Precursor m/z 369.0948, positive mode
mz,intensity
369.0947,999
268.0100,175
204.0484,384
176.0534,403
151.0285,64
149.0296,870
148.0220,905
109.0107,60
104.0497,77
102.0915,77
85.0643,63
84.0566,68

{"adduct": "[M+H]+", "formula": "C16H20N2O4S2", "rdbe": "8", "smiles": "CC(C(=O)NCC1CCCO1)S(=O)(=O)Cc1nc2ccccc2s1", "instrument": "Bruker timsTOF Pro 2", "collision_energy": "stepped 20/40/60 eV", "ccs": "179.8"}
